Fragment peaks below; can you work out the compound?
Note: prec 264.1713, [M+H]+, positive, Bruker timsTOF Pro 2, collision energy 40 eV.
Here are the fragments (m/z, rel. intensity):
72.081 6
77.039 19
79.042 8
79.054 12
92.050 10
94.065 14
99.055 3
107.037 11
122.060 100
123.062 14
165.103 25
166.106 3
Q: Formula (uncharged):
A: C14H21N3O2
Q: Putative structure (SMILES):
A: COc1cccc(CNC2CCN(C(C)C)C2=O)n1
